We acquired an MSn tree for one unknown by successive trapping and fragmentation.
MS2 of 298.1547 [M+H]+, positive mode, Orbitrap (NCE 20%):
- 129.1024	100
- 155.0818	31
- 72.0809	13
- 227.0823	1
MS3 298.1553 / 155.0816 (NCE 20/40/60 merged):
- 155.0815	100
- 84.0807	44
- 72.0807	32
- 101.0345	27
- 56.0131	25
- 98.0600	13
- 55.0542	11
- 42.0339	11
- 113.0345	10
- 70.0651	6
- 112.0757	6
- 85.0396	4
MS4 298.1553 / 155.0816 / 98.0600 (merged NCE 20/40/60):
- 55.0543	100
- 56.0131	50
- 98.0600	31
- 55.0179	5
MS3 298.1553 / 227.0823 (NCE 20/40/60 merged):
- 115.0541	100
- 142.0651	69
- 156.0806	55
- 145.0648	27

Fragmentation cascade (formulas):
C17H20N3O2+, minus C10H9N gives C7H11N2O2+, minus C2H3NO gives C5H8NO+
C17H20N3O2+, minus C4H9N gives C13H11N2O2+
formula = C17H19N3O2
smiles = c12ccccc1ccc(NC(=O)NCC(=O)N1CCCC1)c2
